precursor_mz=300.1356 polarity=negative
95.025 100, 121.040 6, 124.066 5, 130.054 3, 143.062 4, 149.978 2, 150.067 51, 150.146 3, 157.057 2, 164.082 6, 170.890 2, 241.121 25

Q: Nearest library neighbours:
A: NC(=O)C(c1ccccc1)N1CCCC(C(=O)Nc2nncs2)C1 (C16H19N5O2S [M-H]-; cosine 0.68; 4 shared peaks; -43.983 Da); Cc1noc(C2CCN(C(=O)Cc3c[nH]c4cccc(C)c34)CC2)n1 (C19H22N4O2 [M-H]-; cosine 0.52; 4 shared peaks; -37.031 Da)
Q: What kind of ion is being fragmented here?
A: [M-H]-
Q: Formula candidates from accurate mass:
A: C16H19N3O3 (+0.8 ppm), C11H19F4N3O2 (+5.1 ppm), C10H21F2N3O5 (-6.8 ppm), C11H25FNO5P (-8.5 ppm), C12H25ClFNO4 (-9.1 ppm); 31 CHNOPSFCl formulas within 10 ppm
Q: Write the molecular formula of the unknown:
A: C16H19N3O3
Q: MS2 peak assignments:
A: 150.067 C7H8N3O-, 121.040 C6H5N2O-, 95.025 C4H3N2O-
Q: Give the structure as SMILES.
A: Cc1noc(C2CCCN(Cc3ccc(C(=O)O)cc3)C2)n1
Q: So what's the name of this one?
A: 4-{[3-(3-methyl-1,2,4-oxadiazol-5-yl)piperidin-1-yl]methyl}benzoic acid
Q: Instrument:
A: Bruker timsTOF Pro 2
Q: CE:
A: 60 eV
Q: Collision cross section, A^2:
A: 188.6
